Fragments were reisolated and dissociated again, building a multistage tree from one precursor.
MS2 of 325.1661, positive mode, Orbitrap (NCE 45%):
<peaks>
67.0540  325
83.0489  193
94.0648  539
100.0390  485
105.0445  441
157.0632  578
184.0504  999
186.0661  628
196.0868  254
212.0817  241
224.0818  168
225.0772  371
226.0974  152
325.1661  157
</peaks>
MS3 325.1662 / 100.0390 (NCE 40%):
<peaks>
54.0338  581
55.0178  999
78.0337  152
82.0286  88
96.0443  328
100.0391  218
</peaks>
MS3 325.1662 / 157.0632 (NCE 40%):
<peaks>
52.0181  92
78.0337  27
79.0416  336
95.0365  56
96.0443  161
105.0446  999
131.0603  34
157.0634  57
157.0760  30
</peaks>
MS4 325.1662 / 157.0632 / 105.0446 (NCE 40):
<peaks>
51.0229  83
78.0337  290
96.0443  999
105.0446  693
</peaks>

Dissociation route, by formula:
C18H21N4O2+, minus C9H14NO2 gives C9H7N3+
{"adduct": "[M+H]+", "formula": "C18H20N4O2", "smiles": "O=C(c1cnc(-c2ccccn2)nc1)N(CC1CCOC1)C1CC1"}
